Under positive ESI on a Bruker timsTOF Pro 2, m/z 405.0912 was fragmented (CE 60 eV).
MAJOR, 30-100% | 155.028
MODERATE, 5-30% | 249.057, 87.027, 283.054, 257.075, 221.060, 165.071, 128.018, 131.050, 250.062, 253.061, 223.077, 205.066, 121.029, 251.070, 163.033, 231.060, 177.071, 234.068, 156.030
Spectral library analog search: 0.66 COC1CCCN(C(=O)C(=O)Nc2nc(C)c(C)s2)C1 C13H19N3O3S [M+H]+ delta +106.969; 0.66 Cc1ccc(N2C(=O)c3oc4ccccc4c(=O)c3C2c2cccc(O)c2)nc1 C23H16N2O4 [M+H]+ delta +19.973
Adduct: [M+H]+
Possible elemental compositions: C22H16N2O4S (+2.1 ppm), C10H16F3N6O6P (+4.5 ppm), C23H17O5P (+6.3 ppm); 236 CHNOPSFCl formulas within 10 ppm
From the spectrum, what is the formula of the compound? C22H16N2O4S
Structure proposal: Cc1nc(N2C(=O)c3oc4ccccc4c(=O)c3C2c2cccc(O)c2)sc1C
